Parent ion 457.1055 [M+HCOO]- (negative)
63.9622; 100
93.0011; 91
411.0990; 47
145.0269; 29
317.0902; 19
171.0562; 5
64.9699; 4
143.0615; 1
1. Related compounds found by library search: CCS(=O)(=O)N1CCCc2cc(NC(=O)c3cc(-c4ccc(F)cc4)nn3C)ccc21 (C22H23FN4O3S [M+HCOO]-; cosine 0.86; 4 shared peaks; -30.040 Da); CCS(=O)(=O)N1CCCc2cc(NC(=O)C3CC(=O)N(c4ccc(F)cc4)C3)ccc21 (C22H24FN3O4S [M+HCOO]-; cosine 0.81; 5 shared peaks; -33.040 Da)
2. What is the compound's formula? C19H19F3N2O3S
3. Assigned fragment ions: 411.0990 C19H18F3N2O3S-, 93.0011 C2H5O2S-, 63.9622 O2S-
4. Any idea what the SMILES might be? CCS(=O)(=O)N1CCCc2cc(NC(=O)c3ccccc3C(F)(F)F)ccc21
5. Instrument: Orbitrap ID-X, MSn scans merged into one pseudo-MS2
6. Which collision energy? merged NCE 15/20/40/60
